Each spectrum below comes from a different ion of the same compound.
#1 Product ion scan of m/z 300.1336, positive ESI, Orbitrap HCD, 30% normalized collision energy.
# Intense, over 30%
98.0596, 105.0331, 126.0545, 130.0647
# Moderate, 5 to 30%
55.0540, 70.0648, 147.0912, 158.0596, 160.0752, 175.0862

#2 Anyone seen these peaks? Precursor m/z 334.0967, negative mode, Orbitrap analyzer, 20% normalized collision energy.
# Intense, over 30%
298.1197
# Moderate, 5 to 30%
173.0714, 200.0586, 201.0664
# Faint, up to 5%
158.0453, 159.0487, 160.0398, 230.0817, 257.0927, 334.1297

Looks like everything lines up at 299.1263 from 300.1336 as [M+H]+, 299.1273 from 334.0967 as [M+Cl]- neutral.
- Empirical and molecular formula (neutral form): C16H17N3O3
- Label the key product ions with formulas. from the [M+H]+ precursor, 158.0596 C10H8NO+; 147.0912 C9H11N2+; 130.0647 C9H8N+; 126.0545 C6H8NO2+; 98.0596 C5H8NO+
- Canonical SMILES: c1(C)noc(-c2ccccc2)c1NC(=O)C1CCNC(=O)C1
